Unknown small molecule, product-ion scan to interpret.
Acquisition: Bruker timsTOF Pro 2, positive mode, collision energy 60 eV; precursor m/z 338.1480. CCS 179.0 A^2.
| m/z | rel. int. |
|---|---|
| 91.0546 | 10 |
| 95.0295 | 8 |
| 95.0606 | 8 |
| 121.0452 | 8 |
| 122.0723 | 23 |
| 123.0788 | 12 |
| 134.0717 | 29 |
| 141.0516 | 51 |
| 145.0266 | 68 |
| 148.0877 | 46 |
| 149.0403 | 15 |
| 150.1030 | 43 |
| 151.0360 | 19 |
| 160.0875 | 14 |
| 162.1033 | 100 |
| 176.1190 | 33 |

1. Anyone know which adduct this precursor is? [M+H]+
2. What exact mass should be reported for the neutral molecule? 337.1402
3. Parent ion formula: C17H19F3N3O+
4. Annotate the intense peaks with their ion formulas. 150.1030 C8H12N3+; 149.0403 C9H6FO+; 145.0266 C7H4F3+; 134.0717 C7H8N3+; 123.0788 C8H11O+; 91.0546 C7H7+
5. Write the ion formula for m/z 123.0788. C8H11O+
6. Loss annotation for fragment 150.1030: C9H7F3O
7. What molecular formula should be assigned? C17H18F3N3O
8. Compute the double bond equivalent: 9
9. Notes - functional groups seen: benzene ring, trifluoromethyl
10. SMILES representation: FC(F)(F)c1ccc(OCCn2nc(C3CC3)nc2C2CC2)cc1
